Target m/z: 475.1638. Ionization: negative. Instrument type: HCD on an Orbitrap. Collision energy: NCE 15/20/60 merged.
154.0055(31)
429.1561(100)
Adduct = [M+HCOO]-
Candidate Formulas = C23H27ClN2O4 (-0.8 ppm), C10H26ClF3N8O5 (-2.5 ppm), C14H26ClF3N8S (+3.3 ppm), C16H32ClFN4O2S2 (+3.9 ppm), C20H34Cl2F2OS (-4.5 ppm); 92 CHNOPSFCl formulas within 5 ppm
Formula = C23H27ClN2O4
Smiles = c1ccccc1CC(NC(=O)C(CC(C)C)NC(=O)c1ccc(Cl)cc1)C(=O)OC
Name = methyl N-((4-chlorophenyl)carbonyl)leucylphenylalaninate
